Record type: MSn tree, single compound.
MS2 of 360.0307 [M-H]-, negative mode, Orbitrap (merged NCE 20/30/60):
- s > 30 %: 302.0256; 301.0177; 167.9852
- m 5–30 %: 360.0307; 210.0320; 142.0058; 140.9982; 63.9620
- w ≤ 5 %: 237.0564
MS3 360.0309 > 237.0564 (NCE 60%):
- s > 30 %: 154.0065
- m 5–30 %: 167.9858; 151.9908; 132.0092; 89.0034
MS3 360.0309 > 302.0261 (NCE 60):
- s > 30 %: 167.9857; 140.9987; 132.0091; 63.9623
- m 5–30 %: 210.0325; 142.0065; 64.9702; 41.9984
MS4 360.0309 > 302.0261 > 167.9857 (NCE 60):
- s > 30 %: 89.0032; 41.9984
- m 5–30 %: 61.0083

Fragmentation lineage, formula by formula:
C14H15ClNO6S- -(C2H3O4S)-> C12H12ClNO2-
C14H15ClNO6S- -(C2H2O2)-> C12H13ClNO4S- -(C5H10O2S)-> C7H3ClNO2-
1. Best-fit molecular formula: C14H16ClNO6S
2. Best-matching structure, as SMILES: O=C(O)COc1ccc(NC(=O)CC2CCS(=O)(=O)C2)cc1Cl
